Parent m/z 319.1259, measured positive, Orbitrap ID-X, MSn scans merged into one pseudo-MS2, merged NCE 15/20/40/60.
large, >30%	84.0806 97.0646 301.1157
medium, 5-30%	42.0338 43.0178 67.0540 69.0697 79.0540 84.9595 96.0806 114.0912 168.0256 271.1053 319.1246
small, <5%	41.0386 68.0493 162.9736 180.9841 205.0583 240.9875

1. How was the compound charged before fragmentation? [M+H]+
2. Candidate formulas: C12H14N8O3 (-0.8 ppm), C14H17F3N2O3 (-1.6 ppm), C10H23ClN2O7 (-2.4 ppm); 29 CHNOPSFCl formulas within 5 ppm
3. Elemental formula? C14H17F3N2O3
4. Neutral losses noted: H2O (water) to 301.1157
5. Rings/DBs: 6
6. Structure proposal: O=C(NCC1(O)CCOCC1)Nc1ccccc1C(F)(F)F
